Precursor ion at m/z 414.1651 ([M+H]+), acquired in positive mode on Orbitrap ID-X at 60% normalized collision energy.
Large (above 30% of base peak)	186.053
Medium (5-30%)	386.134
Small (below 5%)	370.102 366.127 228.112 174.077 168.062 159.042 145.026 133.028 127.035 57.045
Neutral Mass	413.1576
Precursor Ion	C20H19F3N7+
Formula	C20H18F3N7
Smiles	Cn1ncc(-c2nn(C)c3ncnc(N4CCC4)c23)c1-c1ccc(C(F)(F)F)cc1
